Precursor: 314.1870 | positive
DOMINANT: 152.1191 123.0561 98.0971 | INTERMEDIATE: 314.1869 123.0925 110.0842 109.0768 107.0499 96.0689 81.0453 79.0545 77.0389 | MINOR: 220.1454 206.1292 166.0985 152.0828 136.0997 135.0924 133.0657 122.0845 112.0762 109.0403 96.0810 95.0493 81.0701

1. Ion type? [M+H]+
2. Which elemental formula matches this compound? C18H23N3O2
3. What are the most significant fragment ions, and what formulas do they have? 152.1191 C8H14N3+; 123.0561 C6H7N2O+; 107.0499 C7H7O+; 98.0971 C6H12N+; 96.0689 C5H8N2+; 81.0453 C4H5N2+; 79.0545 C6H7+; 77.0389 C6H5+
4. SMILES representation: Cc1cc(C(=O)N2CCC(COc3ccccc3)CC2)n(C)n1
5. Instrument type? Bruker timsTOF Pro 2
6. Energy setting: 40 eV
7. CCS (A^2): 185.2
